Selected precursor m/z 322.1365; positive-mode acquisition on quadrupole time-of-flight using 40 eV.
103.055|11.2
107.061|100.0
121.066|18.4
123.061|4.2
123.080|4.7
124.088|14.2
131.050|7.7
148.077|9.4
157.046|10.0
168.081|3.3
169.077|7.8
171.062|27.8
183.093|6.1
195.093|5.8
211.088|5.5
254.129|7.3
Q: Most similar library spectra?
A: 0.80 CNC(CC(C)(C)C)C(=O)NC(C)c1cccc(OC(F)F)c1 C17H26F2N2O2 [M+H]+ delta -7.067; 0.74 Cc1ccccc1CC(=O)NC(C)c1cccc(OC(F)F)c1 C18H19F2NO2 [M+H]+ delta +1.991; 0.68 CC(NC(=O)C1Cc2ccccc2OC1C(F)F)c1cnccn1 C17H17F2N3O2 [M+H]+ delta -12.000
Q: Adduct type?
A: [M+H]+
Q: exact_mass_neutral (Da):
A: 321.1289
Q: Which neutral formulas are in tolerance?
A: C11H23N5O2S2 (-0.3 ppm), C16H17F2N3O2 (+1.1 ppm), C10H23Cl2F2N5 (-2.0 ppm); 42 CHNOPSFCl formulas within 10 ppm
Q: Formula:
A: C16H17F2N3O2
Q: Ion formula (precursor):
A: C16H18F2N3O2+
Q: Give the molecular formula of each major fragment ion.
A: 171.062 C9H9F2O+, 157.046 C8H7F2O+, 123.080 C8H11O+
Q: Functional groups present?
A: amide, benzene ring
Q: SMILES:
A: CC(NC(=O)CCc1cccc(OC(F)F)c1)c1cnccn1
